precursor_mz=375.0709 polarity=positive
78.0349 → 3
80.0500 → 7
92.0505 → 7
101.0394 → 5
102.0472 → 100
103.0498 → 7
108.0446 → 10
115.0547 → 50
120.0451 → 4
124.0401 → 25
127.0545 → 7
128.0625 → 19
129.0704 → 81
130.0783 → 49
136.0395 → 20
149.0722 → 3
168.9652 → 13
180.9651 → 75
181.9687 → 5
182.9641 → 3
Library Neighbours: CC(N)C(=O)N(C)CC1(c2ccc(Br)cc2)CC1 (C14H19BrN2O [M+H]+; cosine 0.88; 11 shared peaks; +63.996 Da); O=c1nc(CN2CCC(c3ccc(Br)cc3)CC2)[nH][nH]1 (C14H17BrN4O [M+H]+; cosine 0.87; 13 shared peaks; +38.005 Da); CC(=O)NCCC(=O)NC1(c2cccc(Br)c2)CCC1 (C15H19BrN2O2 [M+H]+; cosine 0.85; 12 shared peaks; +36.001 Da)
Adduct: [M+H]+
Formula: C18H19BrN2O2
Smiles: C1CC1(CN(C)Cc1ncccc1C(=O)O)c1ccc(Br)cc1
Name: 2-[({[1-(4-bromophenyl)cyclopropyl]methyl}(methyl)amino)methyl]pyridine-3-carboxylic acid
Instrument: Bruker timsTOF Pro 2
Collision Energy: 60 eV
Ccs: 174.2
